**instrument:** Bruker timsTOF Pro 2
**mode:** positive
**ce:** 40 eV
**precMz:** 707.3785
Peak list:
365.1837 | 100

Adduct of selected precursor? [2M+Na]+
Which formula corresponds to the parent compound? C20H26N2O3
What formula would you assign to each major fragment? 365.1837 C20H26N2NaO3+
Sum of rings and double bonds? 9
